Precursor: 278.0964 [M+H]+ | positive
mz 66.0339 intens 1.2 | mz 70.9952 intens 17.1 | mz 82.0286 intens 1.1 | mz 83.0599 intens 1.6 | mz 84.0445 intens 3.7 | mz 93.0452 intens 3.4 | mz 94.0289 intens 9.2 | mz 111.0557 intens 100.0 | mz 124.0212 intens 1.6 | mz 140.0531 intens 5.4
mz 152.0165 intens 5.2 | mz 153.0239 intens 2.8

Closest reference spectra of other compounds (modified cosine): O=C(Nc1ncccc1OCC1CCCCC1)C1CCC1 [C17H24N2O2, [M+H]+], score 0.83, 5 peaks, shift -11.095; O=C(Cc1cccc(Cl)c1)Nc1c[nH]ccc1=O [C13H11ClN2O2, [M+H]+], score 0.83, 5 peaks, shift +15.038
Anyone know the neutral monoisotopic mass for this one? 277.0885
Deduce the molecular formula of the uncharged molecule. C13H15N3O2S
To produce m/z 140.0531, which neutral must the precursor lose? C6H6N2O2
Q: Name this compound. N-(4-hydroxypyridin-3-yl)-2-[2-(propan-2-yl)-1,3-thiazol-4-yl]acetamide
Q: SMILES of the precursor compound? CC(C)c1nc(CC(=O)Nc2cnccc2O)cs1
Instrument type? Bruker timsTOF Pro 2
Which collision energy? 60 eV
CCS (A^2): 162.2
